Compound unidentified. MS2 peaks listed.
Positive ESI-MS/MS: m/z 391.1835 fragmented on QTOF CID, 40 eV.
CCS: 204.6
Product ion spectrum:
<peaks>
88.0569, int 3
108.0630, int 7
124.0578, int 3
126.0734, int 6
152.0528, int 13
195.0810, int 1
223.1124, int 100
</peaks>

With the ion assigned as [M+H]+, the free molecule has mass 391.1835 - 1.0073 = 390.1762.
105 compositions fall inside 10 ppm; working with C21H24F2N2O3 (+1.9 ppm; RDBE 10).
Explained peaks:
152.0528 C5H8F2NO2+, loss of C16H17NO
126.0734 C4H10F2NO+, loss of C17H15NO2
108.0630 C4H8F2N+, loss of C17H17NO3
Best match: 3-(2,2-difluoroethyl)-3-(2-hydroxyethyl)-1-{[4-(2-methyl-2,3-dihydro-1-benzofuran-5-yl)phenyl]methyl}urea (C21H24F2N2O3), SMILES CC1Cc2cc(-c3ccc(CNC(=O)N(CCO)CC(F)F)cc3)ccc2O1
